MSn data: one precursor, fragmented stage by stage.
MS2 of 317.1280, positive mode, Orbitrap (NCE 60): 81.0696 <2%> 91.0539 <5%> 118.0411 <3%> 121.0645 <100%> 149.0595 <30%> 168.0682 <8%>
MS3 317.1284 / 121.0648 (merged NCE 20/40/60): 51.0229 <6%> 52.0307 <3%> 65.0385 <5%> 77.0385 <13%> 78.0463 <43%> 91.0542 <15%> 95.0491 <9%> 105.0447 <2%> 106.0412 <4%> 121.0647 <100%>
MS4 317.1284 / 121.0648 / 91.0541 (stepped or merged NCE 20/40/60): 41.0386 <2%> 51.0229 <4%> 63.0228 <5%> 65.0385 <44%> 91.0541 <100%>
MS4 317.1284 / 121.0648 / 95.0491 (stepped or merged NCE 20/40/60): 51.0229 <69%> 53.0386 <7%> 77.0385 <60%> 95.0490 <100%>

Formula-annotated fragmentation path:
C20H17N2O2+, minus C12H8N2O gives C8H9O+, minus CH2O gives C7H7+
C20H17N2O2+, minus C12H8N2O gives C8H9O+, minus C2H2 gives C6H7O+
1. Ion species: [M+H]+
2. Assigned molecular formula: C20H16N2O2
3. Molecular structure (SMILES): c12ccccc1cc1ncn(Cc3ccc(OC(C)=O)cc3)c1c2
